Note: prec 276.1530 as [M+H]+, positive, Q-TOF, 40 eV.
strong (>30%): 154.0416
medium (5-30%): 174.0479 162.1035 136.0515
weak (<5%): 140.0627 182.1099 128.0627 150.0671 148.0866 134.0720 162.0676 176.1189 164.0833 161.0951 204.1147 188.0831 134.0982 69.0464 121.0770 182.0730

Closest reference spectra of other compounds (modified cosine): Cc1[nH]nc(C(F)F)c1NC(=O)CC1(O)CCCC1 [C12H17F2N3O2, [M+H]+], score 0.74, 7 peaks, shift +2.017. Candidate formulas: C9H20F3N3O3 (+0.2 ppm), C12H19F2N3O2 (+4.3 ppm), C15H18FN3O (+8.5 ppm); 12 CHNOPSFCl formulas within 10 ppm. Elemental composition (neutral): C12H19F2N3O2. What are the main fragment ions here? 174.0479 C6H6F2N3O+; 154.0416 C6H5FN3O+. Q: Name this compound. N-[3-(difluoromethyl)-5-methyl-1H-pyrazol-4-yl]-2-methoxy-3-methylpentanamide. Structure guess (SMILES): CCC(C)C(OC)C(=O)Nc1c(C(F)F)n[nH]c1C.
